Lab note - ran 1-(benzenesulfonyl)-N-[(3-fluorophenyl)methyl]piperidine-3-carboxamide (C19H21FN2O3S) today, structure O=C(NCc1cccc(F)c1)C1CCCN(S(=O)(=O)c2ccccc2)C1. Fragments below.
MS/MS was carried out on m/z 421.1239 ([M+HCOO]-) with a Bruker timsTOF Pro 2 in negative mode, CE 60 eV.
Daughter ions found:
63.9627 4 O2S-
77.0389 14 C6H5-
77.0420 3
92.0503 7 C6H6N-
93.0345 9 C6H5O-
141.0017 100 C6H5O2S-
156.0125 27 C6H6NO2S-
182.0295 4
224.0766 14
CCS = 194.6
